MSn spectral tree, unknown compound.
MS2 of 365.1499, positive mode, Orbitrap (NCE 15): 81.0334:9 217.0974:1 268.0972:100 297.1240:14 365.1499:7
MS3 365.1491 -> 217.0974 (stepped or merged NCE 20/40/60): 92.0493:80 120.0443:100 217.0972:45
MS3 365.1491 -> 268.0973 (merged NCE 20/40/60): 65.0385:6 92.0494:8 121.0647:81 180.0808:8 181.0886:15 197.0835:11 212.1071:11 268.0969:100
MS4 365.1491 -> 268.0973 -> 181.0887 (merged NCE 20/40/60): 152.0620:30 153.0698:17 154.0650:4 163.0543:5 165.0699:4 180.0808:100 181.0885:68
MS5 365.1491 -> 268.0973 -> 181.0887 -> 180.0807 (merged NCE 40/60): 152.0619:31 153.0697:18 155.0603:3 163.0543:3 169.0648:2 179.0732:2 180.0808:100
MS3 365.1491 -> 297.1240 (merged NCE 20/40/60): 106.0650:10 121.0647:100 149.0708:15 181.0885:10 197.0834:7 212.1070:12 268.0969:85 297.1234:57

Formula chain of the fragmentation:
C21H21N2O4+ -(C9H8O2)-> C12H13N2O2+
C21H21N2O4+ -(C5H7NO)-> C16H14NO3+ -(C3H3O3)-> C13H11N+ -(H)-> C13H10N+
C21H21N2O4+ -(C4H4O)-> C17H17N2O3+
ADDUCT	[M+H]+
FORMULA	C21H20N2O4
SMILES	COc1ccc(CC(=O)Nc2cccc(C(=O)NCc3ccco3)c2)cc1
NAME	N-(2-furylmethyl)-3-{[(4-methoxyphenyl)acetyl]amino}benzamide
